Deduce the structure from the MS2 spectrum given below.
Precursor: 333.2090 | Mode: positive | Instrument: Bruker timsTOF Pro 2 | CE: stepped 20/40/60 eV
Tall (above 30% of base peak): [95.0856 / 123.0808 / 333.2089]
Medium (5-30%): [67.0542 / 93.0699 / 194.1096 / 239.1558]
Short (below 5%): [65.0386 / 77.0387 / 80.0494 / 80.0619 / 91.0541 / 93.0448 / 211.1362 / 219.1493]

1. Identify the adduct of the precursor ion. [M+H]+
2. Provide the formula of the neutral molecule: C18H25FN4O
3. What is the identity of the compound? N-{[(2S,4S)-4-fluoro-1-[(pyrimidin-5-yl)methyl]pyrrolidin-2-yl]methyl}cyclohept-1-ene-1-carboxamide
4. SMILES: O=C(NCC1CC(F)CN1Cc1cncnc1)C1=CCCCCC1
